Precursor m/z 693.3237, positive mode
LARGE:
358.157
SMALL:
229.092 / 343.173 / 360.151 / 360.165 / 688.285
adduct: [2M+Na]+
formula: C17H25N3O2S
instrument: Bruker timsTOF Pro 2
collision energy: 20/40/60 eV combined
ccs: 247.6
